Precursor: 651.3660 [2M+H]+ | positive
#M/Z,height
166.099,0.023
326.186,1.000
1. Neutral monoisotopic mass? 325.1790
2. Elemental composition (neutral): C19H23N3O2
3. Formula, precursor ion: C38H47N6O4+
4. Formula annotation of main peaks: 326.186 C19H24N3O2+
5. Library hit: N-[cyclopropyl(4-methoxyphenyl)methyl]-2-(dimethylamino)pyridine-4-carboxamide
6. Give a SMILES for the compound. C1(C(NC(=O)c2ccnc(N(C)C)c2)c2ccc(OC)cc2)CC1
7. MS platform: Bruker timsTOF Pro 2
8. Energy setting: 40 eV
9. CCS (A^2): 268.1
